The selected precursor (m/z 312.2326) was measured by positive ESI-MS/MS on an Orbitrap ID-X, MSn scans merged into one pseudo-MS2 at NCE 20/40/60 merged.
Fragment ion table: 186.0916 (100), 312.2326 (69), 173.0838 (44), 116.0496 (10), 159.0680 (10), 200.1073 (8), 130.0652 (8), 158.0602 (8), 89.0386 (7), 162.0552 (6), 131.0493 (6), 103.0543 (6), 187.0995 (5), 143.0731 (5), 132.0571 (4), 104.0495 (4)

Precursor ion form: [M+H]+. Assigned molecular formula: C21H29NO. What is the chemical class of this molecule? Quinolines and derivatives / Quinolones and derivatives. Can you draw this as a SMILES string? C(C=CCCCC)CCCCc1cc(=O)c2ccccc2n1C. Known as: (Z)-1-Methyl-2-(undec-6-enyl)quinolin-4(1H)-one.
